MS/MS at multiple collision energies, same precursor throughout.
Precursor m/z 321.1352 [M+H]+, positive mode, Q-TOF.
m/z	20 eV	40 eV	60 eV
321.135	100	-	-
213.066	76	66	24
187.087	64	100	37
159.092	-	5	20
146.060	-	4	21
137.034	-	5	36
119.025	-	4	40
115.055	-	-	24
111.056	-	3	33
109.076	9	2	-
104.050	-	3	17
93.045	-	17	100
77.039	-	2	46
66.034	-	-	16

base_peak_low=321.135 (C18H17N4O2+); base_peak_high=93.045 (C5H5N2+)
Fragments	213.066 C12H9N2O2+; 187.087 C11H11N2O+; 159.092 C10H11N2+; 137.034 C6H5N2O2+; 119.025 C6H3N2O+; 111.056 C5H7N2O+; 93.045 C5H5N2+; 77.039 C6H5+
Formula	C18H16N4O2
Smiles	O=C(NCc1ccncc1)Nc1ccnc(Oc2ccccc2)c1
